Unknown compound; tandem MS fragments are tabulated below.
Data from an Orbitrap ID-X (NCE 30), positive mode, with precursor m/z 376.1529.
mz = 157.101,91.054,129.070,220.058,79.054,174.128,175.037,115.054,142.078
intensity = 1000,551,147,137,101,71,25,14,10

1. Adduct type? [M+H-H2O]+
2. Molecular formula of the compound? C21H22F3NO3
3. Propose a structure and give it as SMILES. C1(NC(=O)Cc2ccc(OC(F)(F)F)cc2)CCC(O)(c2ccccc2)CC1
